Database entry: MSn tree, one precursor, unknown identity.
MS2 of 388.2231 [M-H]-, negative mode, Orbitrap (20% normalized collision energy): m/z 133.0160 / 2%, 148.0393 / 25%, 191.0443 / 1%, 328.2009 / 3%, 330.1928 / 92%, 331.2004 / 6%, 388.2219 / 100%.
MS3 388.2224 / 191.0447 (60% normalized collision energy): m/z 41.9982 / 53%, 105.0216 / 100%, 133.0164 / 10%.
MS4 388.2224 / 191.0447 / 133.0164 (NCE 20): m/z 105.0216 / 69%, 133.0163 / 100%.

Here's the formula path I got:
C21H30N3O4-, minus C12H23NO gives C9H7N2O3-
Q: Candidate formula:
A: C21H31N3O4
Q: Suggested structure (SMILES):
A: COc1cc(C=NNC(=O)C2CCC(C(C)(C)C)CC2)ccc1OCC(N)=O
